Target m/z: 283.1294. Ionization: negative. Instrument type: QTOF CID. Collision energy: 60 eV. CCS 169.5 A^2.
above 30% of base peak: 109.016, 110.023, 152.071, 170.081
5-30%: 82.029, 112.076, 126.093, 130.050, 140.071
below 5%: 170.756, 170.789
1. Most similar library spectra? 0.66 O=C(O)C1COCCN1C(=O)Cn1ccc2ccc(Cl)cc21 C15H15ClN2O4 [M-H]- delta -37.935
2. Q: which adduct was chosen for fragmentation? [M-H]-
3. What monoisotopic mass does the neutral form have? 284.1372
4. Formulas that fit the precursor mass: C13H20N2O5 (-1.9 ppm), C14H21FN2OS (+2.9 ppm), C12H23F2O3P (+4.9 ppm), C10H21FN2O6 (-5.9 ppm); 25 CHNOPSFCl formulas within 10 ppm
5. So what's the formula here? C13H20N2O5
6. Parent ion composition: C13H19N2O5-
7. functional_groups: carboxylic acid; amide; lactam; morpholine
8. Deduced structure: CC(C)N1CC(C(=O)N2CCOCC2C(=O)O)CC1=O
9. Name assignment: 4-[5-oxo-1-(propan-2-yl)pyrrolidine-3-carbonyl]morpholine-3-carboxylic acid
